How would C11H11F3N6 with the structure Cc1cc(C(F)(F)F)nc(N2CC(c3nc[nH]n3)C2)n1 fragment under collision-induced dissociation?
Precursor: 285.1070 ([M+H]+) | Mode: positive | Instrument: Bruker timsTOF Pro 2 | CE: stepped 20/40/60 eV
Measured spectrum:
          m/z    intensidad
---------------------------
      96.0564            30
     108.0564            11
     116.0314             8
     123.0362             3
     128.0313             4
     141.0266             5
     143.0422            14
     161.0329             8
     170.0535            13
     190.0595            95
     216.0750            10
     285.1081           100
CCS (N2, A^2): 162.1
